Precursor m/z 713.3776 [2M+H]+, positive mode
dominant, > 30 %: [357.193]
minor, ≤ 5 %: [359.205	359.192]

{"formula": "C19H24N4O3", "instrument": "Bruker timsTOF Pro 2", "collision_energy": "20 eV", "ccs": "260.6"}
